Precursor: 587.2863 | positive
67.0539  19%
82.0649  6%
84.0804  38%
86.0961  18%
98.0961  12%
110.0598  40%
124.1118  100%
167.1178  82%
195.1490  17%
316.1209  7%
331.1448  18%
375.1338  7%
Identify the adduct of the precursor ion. [M+H]+. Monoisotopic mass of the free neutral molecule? 586.2791. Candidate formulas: C33H38N4O6 (-0.2 ppm), C25H47F5O5S2 (+0.9 ppm), C37H38N4OS (+4.1 ppm); 234 CHNOPSFCl formulas within 5 ppm. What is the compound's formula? C33H38N4O6. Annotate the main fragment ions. 167.1178 C9H15N2O+; 124.1118 C8H14N+; 110.0598 C6H8NO+. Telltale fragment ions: 84.0804 = tetrahydropyridinium (piperidine type). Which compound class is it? Alkaloids and derivatives / Camptothecins. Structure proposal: CCc1c2c(nc3ccc(OC(=O)N4CCC(N5CCCCC5)CC4)cc13)-c1cc3c(c(=O)n1C2)COC(=O)C3(O)CC. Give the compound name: irinotecan. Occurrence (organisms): Taiwanofungus camphoratus, Glycyrrhiza glabra. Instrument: Orbitrap ID-X. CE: NCE 45%.
